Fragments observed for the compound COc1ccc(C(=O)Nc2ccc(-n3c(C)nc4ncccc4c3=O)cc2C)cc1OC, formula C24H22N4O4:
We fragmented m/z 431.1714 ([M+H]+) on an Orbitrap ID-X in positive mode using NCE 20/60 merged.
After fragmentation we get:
121.0282[2] C7H5O2+; 124.0517[4] C7H8O2+; 149.0232[6] C8H5O3+; 162.0661[23] C8H8N3O+; 165.0545[20] C9H9O3+; 252.1131[4] C15H14N3O+; 266.1164[4]; 295.1079[3]; 311.1393[2]; 373.1290[3] C21H17N4O3+; 387.1449[5] C22H19N4O3+; 415.1398[27] C23H19N4O4+; 431.1712[100] C24H23N4O4+
